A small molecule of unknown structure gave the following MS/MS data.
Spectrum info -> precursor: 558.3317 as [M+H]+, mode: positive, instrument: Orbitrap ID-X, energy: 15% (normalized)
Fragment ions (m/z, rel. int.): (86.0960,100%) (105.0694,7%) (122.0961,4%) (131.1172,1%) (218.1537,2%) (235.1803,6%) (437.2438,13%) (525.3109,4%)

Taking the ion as [M+H]+, the neutral mass is 558.3317 - 1.0073 = 557.3244 Da.
Candidate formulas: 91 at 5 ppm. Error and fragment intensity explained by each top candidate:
C32H45F2N3OS -1.3 ppm, 99%
C34H43N3O4 -1.7 ppm, 99%
C25H45FN7O4P -1.9 ppm, 99%
Tied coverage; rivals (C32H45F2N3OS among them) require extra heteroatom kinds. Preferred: C34H43N3O4, -1.7 ppm, RDBE 15.
Observed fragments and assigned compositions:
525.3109 C34H41N2O3+, loss of H3NO
437.2438 C26H33N2O4+, loss of C8H11N
235.1803 C14H23N2O+, loss of C20H21NO3
122.0961 C8H12N+, loss of C26H32N2O4
105.0694 C8H9+, loss of C26H35N3O4
86.0960 C5H12N+, loss of C29H32N2O4
Our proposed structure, Cc1cc(CCCC(CC(=O)NO)C(=O)NC(C(=O)NC(C)c2ccccc2)C(C)(C)C)ccc1-c1ccccc1, matches the formula C34H43N3O4.
